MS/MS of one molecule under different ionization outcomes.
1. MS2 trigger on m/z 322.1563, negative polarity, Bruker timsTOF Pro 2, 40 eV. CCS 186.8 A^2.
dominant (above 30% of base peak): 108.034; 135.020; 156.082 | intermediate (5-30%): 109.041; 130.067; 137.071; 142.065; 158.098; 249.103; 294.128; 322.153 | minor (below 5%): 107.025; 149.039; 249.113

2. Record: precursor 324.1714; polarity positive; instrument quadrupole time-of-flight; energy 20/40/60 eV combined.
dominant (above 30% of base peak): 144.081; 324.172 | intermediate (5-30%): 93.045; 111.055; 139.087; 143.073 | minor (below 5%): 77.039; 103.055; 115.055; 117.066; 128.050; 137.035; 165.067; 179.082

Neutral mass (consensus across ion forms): 323.1636 from 322.1563 as [M-H]-; 323.1641 from 324.1714 as [M+H]+
{"formula": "C19H21N3O2", "fragments": "from the [M-H]- precursor, 158.098 C11H12N-, 156.082 C11H10N-, 135.020 C6H3N2O2-, 130.067 C9H8N-, 108.034 C5H4N2O-", "smiles": "CCn1cc(NC(=O)CCc2cn(C)c3ccccc23)ccc1=O"}
